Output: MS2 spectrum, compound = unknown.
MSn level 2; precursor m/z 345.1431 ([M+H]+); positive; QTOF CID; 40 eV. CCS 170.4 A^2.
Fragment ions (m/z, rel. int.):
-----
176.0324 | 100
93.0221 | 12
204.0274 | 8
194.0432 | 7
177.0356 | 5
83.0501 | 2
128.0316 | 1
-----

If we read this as [M+H]+, the neutral should be 345.1431 - 1.0073 = 344.1358 Da.
Within 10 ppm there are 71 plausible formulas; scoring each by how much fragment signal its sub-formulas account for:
C13H20F4N2O4 -0.3 ppm, 100%
C11H17FN8O4 +0.4 ppm, 100%
C12H21N6O4P -1.1 ppm, 100%
C16H19F3N2O3 +3.0 ppm, 100%
Fragment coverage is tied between C16H19F3N2O3 and C13H20F4N2O4; the assignment is C16H19F3N2O3 (+3.0 ppm, RDBE 7).
Consistent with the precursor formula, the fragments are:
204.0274 C8H5F3NO2+, loss of C8H15NO
176.0324 C7H5F3NO+, loss of C9H15NO2
Likely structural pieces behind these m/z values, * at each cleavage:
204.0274 *C(=O)c1cccc(OCC(F)(F)F)n1
176.0324 *c1cccc(OCC(F)(F)F)n1
The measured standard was N-cyclopropyl-N-[(oxolan-3-yl)methyl]-6-(2,2,2-trifluoroethoxy)pyridine-2-carboxamide (C16H19F3N2O3), SMILES O=C(c1cccc(OCC(F)(F)F)n1)N(CC1CCOC1)C1CC1.
Stereochemistry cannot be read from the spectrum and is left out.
